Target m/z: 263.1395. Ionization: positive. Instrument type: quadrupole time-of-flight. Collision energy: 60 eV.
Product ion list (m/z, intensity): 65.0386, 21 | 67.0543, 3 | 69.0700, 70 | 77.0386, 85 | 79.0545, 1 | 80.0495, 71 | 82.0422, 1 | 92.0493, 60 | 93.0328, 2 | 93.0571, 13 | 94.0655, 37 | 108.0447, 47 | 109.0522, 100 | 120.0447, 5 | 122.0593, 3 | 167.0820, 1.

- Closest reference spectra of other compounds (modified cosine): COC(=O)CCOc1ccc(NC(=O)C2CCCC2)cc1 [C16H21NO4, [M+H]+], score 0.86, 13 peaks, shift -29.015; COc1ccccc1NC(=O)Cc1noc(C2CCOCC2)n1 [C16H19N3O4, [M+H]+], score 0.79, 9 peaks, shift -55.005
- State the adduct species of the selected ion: [M+H]+
- Which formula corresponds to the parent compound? C14H18N2O3
- Elemental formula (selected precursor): C14H19N2O3+
- Fragment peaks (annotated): 109.0522 C6H7NO+; 92.0493 C6H6N+; 80.0495 C5H6N+; 77.0386 C6H5+; 69.0700 C5H9+
- Substructure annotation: amide; benzene ring
- Structure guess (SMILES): NC(=O)COc1ccc(NC(=O)C2CCCC2)cc1
